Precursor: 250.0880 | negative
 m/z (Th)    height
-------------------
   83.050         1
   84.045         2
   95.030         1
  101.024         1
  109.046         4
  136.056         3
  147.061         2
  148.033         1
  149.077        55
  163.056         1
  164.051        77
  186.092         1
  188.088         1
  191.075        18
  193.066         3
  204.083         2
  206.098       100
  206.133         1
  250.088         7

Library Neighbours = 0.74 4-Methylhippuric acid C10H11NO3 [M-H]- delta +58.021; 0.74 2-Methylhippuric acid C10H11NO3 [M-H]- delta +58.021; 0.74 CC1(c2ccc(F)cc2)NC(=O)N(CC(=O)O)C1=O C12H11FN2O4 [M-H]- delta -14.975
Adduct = [M-H]-
Candidate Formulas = C11H16F3NS (-1.1 ppm), C8H15ClFN5O (+1.4 ppm), C13H14FNO3 (-2.0 ppm), C16H13NO2 (+2.6 ppm), C6H14FN7OS (-4.7 ppm); 10 CHNOPSFCl formulas within 5 ppm
Formula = C13H14FNO3
Smiles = CN(Cc1ccc(F)cc1)C(=O)C1(C(=O)O)CC1
Instrument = Orbitrap ID-X
Collision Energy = 20% (normalized)
